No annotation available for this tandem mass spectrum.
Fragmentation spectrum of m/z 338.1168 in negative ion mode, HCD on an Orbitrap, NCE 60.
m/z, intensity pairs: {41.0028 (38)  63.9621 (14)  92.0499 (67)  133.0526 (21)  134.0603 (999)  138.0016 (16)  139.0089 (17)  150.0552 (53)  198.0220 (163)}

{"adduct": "[M-H]-", "formula": "C15H21N3O4S", "smiles": "CC(=O)Nc1ccc(S(=O)(=O)NNC(=O)C2CCCCC2)cc1"}
